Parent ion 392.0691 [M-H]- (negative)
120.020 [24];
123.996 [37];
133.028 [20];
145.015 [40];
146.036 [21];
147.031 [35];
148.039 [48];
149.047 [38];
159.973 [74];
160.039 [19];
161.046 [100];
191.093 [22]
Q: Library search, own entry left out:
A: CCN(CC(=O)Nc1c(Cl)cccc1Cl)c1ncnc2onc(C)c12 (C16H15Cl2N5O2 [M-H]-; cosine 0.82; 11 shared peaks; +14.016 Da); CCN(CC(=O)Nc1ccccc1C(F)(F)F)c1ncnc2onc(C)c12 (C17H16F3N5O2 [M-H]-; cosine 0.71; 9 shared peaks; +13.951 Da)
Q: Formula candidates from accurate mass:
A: C17H17Cl2N5O2 (+1.1 ppm), C14H14F3N3O7 (-5.1 ppm), C12H19ClF3N3O4S (+6.8 ppm), C9H18Cl2FN7O5 (+8.5 ppm); 179 CHNOPSFCl formulas within 10 ppm
Q: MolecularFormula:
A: C17H17Cl2N5O2
Q: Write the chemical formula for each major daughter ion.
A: 161.046 C7H5N4O-; 159.973 C6H4Cl2N-; 149.047 C6H5N4O-; 145.015 C6HN4O-; 123.996 C6H3ClN-
Q: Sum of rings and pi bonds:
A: 11
Q: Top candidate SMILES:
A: CCCN(CC(=O)Nc1ccc(Cl)cc1Cl)c1ncnc2onc(C)c12
Q: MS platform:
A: Bruker timsTOF Pro 2
Q: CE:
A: 60 eV
Q: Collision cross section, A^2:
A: 189.1
